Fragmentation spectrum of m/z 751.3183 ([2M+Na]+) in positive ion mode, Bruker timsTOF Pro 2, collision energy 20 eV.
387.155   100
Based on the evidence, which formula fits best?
C19H20N6O2
